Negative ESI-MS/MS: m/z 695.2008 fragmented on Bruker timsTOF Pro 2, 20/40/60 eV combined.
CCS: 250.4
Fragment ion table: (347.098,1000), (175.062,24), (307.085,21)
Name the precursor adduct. [2M-H]-
Monoisotopic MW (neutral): 348.1034
Formula: C16H14F2N4O3
Which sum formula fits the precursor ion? C32H27F4N8O6-
Putative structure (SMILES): COc1cc(CNC(=O)c2ccc3[nH]nnc3c2)ccc1OC(F)F
